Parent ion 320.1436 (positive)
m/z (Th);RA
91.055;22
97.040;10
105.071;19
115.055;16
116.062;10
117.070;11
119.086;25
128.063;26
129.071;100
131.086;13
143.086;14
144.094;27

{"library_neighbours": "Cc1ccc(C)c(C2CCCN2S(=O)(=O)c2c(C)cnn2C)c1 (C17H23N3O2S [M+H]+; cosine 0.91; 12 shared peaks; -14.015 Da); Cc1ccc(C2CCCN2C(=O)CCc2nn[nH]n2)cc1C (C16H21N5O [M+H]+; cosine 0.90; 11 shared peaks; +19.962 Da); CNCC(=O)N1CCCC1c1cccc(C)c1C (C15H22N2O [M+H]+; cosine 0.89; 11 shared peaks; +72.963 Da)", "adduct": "[M+H]+", "neutral_mass": "319.1354", "formula": "C16H21N3O2S", "name": "5-{[2-(2,3-dimethylphenyl)pyrrolidin-1-yl]sulfonyl}-1-methyl-1H-pyrazole", "smiles": "Cc1cccc(C2CCCN2S(=O)(=O)c2ccnn2C)c1C", "instrument": "Bruker timsTOF Pro 2", "collision_energy": "60 eV", "ccs": "169.0"}
